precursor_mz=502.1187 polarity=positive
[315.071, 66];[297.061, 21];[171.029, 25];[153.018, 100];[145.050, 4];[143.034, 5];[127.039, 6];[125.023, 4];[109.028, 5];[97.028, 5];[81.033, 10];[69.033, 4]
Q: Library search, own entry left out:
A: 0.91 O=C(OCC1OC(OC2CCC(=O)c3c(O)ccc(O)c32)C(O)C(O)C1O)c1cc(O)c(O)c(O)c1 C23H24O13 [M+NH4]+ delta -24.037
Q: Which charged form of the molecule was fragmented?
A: [M+NH4]+
Q: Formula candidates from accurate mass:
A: C25H14ClFN6O2 (-0.4 ppm), C20H20O14 (-0.9 ppm), C27H18Cl2N4O (-1.8 ppm), C18H18F6N4OS2 (+4.7 ppm); 248 CHNOPSFCl formulas within 5 ppm
Q: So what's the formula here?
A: C20H20O14
Q: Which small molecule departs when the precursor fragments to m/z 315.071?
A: C7H9NO5
Q: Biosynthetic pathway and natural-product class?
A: Shikimates and Phenylpropanoids / Phenolic acids (C6-C1)
Q: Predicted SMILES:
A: O=C(OCC1OC(OC(=O)c2cc(O)c(O)c(O)c2)C(O)C(O)C1O)c1cc(O)c(O)c(O)c1
Q: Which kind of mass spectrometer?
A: Orbitrap ID-X
Q: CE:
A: NCE 15/20/60 merged
